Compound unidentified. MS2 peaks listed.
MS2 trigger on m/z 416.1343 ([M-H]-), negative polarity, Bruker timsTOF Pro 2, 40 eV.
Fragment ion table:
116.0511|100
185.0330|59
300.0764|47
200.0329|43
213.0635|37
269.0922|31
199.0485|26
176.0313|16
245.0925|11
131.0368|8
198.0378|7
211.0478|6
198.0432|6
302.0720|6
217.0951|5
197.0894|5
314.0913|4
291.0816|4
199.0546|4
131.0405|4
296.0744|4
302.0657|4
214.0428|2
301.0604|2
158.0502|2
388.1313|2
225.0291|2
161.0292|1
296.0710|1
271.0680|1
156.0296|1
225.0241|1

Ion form [M-H]-; neutral M computed as 416.1343 + 1.0073 = 417.1416.
Accurate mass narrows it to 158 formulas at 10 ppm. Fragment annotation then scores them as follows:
C21H22F2N3O2P -0.5 ppm, 98%
C20H18F3N5O2 +0.8 ppm, 98%
C16H28N5O2PS2 -1.5 ppm, 97%
C12H22F3N7O4S +2.3 ppm, 98%
Fragment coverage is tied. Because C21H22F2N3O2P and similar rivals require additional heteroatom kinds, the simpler C20H18F3N5O2 is chosen (+0.8 ppm; RDBE 13).
Interpretation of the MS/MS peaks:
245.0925 C11H12F3N2O-, loss of C9H5N3O
213.0635 C10H8F3N2-, loss of C10H9N3O2
200.0329 C9H5F3NO-, loss of C11H12N4O
199.0485 C9H6F3N2-, loss of C11H11N3O2
185.0330 C8H4F3N2-, loss of C12H13N3O2
Answer: C20H18F3N5O2, O=C(Nc1cc(C(F)(F)F)ccc1N1CCOCC1)c1cn(-c2ccccc2)nn1
